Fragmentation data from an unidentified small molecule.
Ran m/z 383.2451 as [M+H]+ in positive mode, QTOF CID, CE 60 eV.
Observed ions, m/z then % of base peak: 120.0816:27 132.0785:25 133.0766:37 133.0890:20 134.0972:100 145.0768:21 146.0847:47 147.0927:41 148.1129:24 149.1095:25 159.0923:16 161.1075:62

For [M+H]+ the neutral molecule weighs 383.2451 - 1.0073 = 382.2378.
A 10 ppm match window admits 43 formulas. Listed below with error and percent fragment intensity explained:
C19H31FN4O3 -0.5 ppm, 100%
C20H35N2O3P -1.8 ppm, 100%
C22H30N4O2 +2.5 ppm, 100%
C19H34N4O2S -6.3 ppm, 100%
C27H30N2 -8.0 ppm, 94%
Tie-break: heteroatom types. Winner C22H30N4O2 (+2.5 ppm, RDBE 10); runner-up C19H31FN4O3 needs more element kinds.
Assign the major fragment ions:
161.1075 C10H13N2+, loss of C12H18N2O2
147.0927 C9H11N2+, loss of C13H20N2O2
146.0847 C9H10N2+, loss of C13H21N2O2
134.0972 C9H12N+, loss of C13H19N3O2
133.0766 C8H9N2+, loss of C14H22N2O2
Likely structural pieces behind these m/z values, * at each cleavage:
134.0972 *Cc1cccc(N(C)C)c1
Answer: C22H30N4O2, CN(C)c1cccc(CCC(=O)N2CCc3c(ncn3C)C23CCOCC3)c1
